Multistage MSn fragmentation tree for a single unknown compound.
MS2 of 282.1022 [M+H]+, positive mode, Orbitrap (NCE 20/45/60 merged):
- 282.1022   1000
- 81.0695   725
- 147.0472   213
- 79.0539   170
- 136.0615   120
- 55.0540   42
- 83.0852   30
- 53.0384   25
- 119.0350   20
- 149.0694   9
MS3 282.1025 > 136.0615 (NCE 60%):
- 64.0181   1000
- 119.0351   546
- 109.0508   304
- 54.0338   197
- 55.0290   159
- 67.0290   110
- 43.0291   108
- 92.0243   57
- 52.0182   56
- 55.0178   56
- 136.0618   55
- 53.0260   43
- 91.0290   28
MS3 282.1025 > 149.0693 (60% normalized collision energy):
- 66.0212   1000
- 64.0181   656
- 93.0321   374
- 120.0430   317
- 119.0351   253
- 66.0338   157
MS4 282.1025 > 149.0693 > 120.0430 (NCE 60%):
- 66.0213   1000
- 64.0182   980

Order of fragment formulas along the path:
C11H16N5O2S+ -(C6H10O2S)-> C5H6N5+
C11H16N5O2S+ -(C5H9O2S)-> C6H7N5+ -(CH3N)-> C5H4N4+
1. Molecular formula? C11H15N5O2S
2. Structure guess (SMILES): O=S1(=O)CCC(CNc2ncnc3[nH]ncc23)CC1
